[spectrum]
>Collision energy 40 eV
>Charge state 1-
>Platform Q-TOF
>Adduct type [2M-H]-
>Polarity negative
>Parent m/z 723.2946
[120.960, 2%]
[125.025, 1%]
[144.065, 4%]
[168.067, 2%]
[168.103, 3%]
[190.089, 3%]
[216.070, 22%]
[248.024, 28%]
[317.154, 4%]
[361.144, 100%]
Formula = C15H26N2O6S
Name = 2-(4-{2-[(4-methylcyclohexyl)sulfamoyl]acetyl}morpholin-2-yl)acetic acid
Smiles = O1CCN(C(=O)CS(=O)(=O)NC2CCC(C)CC2)CC1CC(=O)O
